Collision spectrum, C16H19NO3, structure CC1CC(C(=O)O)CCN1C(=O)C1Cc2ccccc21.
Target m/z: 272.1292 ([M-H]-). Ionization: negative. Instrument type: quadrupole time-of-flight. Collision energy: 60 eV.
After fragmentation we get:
67.0192: 29, 81.0345: 34, 115.0548: 999, 117.0334: 60, 129.0703: 79, 130.0423: 303, 131.0504: 630, 133.0659: 27, 141.0691: 94, 142.0868: 176, 144.0460: 515, 156.0582: 74, 157.0650: 238, 157.0764: 34, 166.0657: 128, 170.0948: 31
